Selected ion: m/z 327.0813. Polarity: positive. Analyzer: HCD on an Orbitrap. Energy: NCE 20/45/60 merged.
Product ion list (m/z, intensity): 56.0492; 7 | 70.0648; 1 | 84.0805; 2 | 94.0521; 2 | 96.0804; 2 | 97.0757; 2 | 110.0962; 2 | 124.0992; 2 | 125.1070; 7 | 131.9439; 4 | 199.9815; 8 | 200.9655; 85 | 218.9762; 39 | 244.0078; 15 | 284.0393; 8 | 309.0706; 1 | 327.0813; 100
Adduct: [M+H]+
Neutral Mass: 326.0742
Precursor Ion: C13H20BrN4O+
Fragments: 284.0393 C11H15BrN3O+, 244.0078 C8H11BrN3O+, 200.9655 C6H6BrN2O+, 199.9815 C6H7BrN3+, 56.0492 C3H6N+
Formula: C13H19BrN4O
Rdbe: 6
Groups: amide; tertiary amine; piperazine; pyrrolidine; pyrazole; aryl bromide
Smiles: Cc1c(Br)c(C(=O)N2CCN3CCCC3C2)nn1C
